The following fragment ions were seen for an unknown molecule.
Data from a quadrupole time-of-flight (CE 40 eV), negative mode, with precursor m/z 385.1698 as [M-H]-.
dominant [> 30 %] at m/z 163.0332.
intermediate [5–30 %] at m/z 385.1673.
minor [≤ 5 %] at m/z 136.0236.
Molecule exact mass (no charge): 386.1776. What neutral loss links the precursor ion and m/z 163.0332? C12H18N2O2. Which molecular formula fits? C20H26N4O2S. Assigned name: N-(6-methyl-1,3-benzothiazol-2-yl)-2-{2-oxo-[1,4'-bipiperidin]-1'-yl}acetamide. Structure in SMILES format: Cc1ccc2nc(NC(=O)CN3CCC(N4CCCCC4=O)CC3)sc2c1.
